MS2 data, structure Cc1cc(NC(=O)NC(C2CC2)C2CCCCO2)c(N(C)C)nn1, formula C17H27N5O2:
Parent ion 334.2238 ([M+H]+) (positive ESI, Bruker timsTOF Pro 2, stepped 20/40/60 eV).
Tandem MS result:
82.053 ... 2% = C4H6N2+ | 93.045 ... 6% = C5H5N2+ | 95.061 ... 2% = C5H7N2+ |
109.064 ... 3% = C7H9O+ | 110.072 ... 7% = C5H8N3+ | 125.095 ... 2% = C8H13O+ |
137.083 ... 3% = C6H9N4+ | 138.091 ... 12% = C8H12NO+ | 151.098 ... 3% = C7H11N4+ |
153.114 ... 100% = C7H13N4+ | 179.093 ... 17% = C8H11N4O+ | 334.224 ... 11% = C17H28N5O2+
